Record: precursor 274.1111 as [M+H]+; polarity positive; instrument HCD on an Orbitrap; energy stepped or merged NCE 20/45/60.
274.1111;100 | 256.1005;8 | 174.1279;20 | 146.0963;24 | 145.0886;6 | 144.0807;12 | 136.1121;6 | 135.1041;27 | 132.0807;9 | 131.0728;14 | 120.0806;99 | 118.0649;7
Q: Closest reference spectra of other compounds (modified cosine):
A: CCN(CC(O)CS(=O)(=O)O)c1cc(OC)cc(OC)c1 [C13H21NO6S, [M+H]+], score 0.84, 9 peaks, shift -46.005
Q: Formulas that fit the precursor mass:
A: C10H13F2N5O2 (+0.3 ppm), C12H19NO4S (+1.3 ppm), C10H21F2NOS2 (+2.1 ppm), C13H15N5S (-3.6 ppm), C13H12FN5O (+4.5 ppm); 12 CHNOPSFCl formulas within 5 ppm
Q: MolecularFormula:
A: C12H19NO4S
Q: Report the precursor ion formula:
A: C12H20NO4S+
Q: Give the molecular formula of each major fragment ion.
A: 174.1279 C12H16N+; 146.0963 C10H12N+; 135.1041 C9H13N+; 131.0728 C9H9N+; 120.0806 C8H10N+
Q: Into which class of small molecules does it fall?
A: Benzenoids > Benzene and substituted derivatives > Toluenes
Q: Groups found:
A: alcohol, aniline nitrogen, sulfonic acid, benzene ring
Q: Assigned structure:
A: CCN(CC(O)CS(=O)(=O)O)c1cccc(C)c1
